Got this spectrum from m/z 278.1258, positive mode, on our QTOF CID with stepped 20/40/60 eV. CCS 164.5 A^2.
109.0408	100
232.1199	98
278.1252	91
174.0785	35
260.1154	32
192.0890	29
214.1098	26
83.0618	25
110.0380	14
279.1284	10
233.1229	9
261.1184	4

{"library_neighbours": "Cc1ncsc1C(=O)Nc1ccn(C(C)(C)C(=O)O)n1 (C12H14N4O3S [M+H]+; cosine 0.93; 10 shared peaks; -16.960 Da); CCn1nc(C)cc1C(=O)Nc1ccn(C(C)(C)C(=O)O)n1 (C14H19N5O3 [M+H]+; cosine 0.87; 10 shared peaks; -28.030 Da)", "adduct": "[M+H]+", "neutral_mass": "277.1175", "candidate_formulas": "C11H20ClN3O3 (-2.9 ppm), C12H15N5O3 (+3.7 ppm), C9H19ClF3N3O (+6.0 ppm); 16 CHNOPSFCl formulas within 10 ppm", "formula": "C12H15N5O3", "fragments": "260.1154 C12H14N5O2+; 232.1199 C11H14N5O+; 214.1098 C11H12N5+; 192.0890 C8H10N5O+; 174.0785 C8H8N5+; 109.0408 C5H5N2O+; 83.0618 C4H7N2+", "neutral_losses": "H2O (water) to 260.1154, CH2O2 (formic acid (or H2O + CO)) to 232.1199", "smiles": "Cn1cc(C(=O)Nc2ccn(C(C)(C)C(=O)O)n2)cn1"}
